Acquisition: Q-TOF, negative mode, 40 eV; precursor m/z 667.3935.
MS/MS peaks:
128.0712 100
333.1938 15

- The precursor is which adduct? [2M-H]-
- Monoisotopic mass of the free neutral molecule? 334.2005
- So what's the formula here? C17H26N4O3
- Interpreted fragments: 333.1938 C17H25N4O3-, 128.0712 C6H10NO2-
- List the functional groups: carboxylic acid; urea; pyrrolidine; pyrazole
- 2D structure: Cn1cc(NC(=O)N2CCC(C)(C(=O)O)C2)c(C2CCCCC2)n1
